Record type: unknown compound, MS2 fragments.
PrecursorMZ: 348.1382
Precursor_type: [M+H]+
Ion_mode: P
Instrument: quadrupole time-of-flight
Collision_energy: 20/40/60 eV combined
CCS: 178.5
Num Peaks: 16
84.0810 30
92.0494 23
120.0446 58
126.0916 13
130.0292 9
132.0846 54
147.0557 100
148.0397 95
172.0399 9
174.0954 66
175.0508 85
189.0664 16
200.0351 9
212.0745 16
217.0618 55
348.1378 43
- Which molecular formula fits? C17H21N3O3S
- Translate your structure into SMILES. CSC1CCN(C(=O)CC2NC(=O)c3ccccc3NC2=O)CC1
